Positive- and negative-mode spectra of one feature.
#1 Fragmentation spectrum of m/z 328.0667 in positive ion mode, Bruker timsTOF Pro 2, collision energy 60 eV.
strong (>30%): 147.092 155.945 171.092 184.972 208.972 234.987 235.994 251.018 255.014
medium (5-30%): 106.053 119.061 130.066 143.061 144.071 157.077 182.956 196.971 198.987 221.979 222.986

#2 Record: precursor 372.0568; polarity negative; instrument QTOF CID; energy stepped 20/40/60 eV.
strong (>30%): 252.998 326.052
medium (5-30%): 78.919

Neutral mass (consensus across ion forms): 327.0594 from 328.0667 as [M+H]+, 327.0586 from 372.0568 as [M+HCOO]-
{"formula": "C13H18BrN3O2", "fragments": "from the [M+HCOO]- precursor, 326.052 C13H17BrN3O2-; 252.998 C10H10BrN2O-; 78.919 Br-", "smiles": "CNC(=O)CC1(O)CCCN(c2cncc(Br)c2)C1"}
